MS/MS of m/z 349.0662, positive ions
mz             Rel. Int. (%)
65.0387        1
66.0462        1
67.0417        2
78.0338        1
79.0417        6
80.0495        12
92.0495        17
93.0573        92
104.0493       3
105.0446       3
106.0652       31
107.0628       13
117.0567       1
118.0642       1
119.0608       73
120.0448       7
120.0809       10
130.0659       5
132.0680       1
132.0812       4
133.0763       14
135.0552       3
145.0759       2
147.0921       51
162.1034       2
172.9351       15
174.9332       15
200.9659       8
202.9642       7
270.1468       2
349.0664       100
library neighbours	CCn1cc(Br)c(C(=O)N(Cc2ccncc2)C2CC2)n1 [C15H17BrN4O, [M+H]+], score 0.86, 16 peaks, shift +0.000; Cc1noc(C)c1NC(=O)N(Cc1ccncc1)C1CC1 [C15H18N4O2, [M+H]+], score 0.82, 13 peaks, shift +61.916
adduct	[M+H]+
formula	C15H17BrN4O
groups	amide; pyridine; pyrazole; aryl bromide
smiles	CCn1ncc(Br)c1C(=O)N(Cc1ccncc1)C1CC1
instrument	Bruker timsTOF Pro 2
collision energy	stepped 20/40/60 eV
ccs	173.9
